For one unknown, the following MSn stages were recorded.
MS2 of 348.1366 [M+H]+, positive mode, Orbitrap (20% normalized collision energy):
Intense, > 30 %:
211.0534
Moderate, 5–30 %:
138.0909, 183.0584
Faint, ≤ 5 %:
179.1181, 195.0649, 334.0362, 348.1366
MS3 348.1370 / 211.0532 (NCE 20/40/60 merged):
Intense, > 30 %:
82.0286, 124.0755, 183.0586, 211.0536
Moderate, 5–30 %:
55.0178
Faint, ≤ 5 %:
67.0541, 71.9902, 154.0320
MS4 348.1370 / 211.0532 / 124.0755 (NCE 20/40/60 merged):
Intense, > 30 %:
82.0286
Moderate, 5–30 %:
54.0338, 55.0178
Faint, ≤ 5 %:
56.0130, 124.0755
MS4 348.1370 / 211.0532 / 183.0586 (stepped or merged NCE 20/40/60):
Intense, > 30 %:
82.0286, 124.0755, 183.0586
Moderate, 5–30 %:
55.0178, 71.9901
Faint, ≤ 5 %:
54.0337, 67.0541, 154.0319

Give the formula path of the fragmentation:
C17H22N3O3S+, minus C8H11NO gives C9H11N2O2S+, minus C2HNOS gives C7H10NO+
C17H22N3O3S+, minus C8H11NO gives C9H11N2O2S+, minus CO gives C8H11N2OS+
Formula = C17H21N3O3S
Smiles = CCCc1cc(=O)nc(SCC(=O)Nc2ccc(OCC)cc2)[nH]1
